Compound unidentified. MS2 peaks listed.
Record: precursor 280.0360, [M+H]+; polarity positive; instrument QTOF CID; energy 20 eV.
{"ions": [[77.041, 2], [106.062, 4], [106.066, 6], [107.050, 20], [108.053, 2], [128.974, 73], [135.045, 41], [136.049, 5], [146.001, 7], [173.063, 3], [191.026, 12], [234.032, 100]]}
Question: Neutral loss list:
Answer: CH2O2 (formic acid (or H2O + CO)) to 234.032
Question: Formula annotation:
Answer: C13H10ClNO4
Question: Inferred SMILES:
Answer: c1ccccc1C(NC(=O)c1ccc(Cl)o1)C(=O)O
Question: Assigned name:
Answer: (2S)-2-[(5-chlorofuran-2-yl)formamido]-2-phenylacetic acid
